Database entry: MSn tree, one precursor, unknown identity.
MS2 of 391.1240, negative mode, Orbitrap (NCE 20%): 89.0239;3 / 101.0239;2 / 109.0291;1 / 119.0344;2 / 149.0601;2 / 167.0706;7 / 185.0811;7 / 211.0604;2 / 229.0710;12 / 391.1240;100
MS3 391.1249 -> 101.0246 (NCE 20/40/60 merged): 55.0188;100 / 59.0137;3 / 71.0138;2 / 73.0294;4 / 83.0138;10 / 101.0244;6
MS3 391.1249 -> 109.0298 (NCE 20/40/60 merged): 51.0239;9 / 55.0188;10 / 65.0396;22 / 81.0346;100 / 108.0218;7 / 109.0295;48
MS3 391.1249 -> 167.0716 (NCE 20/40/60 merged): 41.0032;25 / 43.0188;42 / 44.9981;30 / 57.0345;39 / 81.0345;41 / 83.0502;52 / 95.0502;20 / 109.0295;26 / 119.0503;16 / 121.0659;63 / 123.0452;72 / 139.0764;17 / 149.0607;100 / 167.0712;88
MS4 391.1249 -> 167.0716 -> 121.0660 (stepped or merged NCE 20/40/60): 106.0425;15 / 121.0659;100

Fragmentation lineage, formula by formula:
C16H23O11- -(C12H18O8)-> C4H5O3-
C16H23O11- -(C10H18O9)-> C6H5O2-
C16H23O11- -(C7H12O8)-> C9H11O3- -(CH2O2)-> C8H9O-
What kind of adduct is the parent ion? [M-H]-
What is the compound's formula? C16H24O11
Which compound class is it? Lipids and lipid-like molecules > Prenol lipids
Q: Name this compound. Shanzhiside
2D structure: CC1(O)CC(O)C2C(C(=O)O)=COC(OC3OC(CO)C(O)C(O)C3O)C21
